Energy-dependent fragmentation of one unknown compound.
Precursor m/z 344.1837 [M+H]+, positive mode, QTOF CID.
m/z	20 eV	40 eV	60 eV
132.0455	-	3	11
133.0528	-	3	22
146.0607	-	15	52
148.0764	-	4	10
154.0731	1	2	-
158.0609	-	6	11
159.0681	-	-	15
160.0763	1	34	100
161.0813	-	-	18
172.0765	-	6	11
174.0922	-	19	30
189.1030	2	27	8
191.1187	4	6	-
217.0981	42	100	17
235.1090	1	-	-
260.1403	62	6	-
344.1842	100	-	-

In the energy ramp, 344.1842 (C16H22N7O2+) starts as the base peak and 160.0763 (C10H10NO+) ends as it.
{"fragments": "260.1403 C14H18N3O2+, 217.0981 C12H13N2O2+, 189.1030 C11H13N2O+, 174.0922 C11H12NO+, 172.0765 C11H10NO+, 160.0763 C10H10NO+, 158.0609 C10H8NO+, 148.0764 C9H10NO+", "formula": "C16H21N7O2", "smiles": "CC(NC(=O)N1CC2CC(C1)c1cccc(=O)n1C2)c1nnnn1C"}
